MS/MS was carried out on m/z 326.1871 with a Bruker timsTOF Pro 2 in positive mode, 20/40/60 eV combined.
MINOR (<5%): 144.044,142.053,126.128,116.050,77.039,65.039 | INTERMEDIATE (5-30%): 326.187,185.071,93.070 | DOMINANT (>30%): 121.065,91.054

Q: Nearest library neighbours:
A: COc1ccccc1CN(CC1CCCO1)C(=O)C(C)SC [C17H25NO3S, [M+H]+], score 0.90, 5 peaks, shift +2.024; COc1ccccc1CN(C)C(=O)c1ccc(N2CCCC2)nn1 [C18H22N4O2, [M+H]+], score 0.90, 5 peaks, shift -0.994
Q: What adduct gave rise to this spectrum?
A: [M+H]+
Q: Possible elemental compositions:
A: C19H23N3O2 (+2.4 ppm), C17H28NO3P (-2.6 ppm), C16H27N3O2S (-7.9 ppm), C14H21F2N7 (-8.7 ppm); 28 CHNOPSFCl formulas within 10 ppm
Q: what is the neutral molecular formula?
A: C19H23N3O2
Q: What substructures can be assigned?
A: amide; methoxy; benzene ring; pyridine
Q: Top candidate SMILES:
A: COc1ccccc1CN(C(=O)c1cc(N(C)C)ccn1)C1CC1
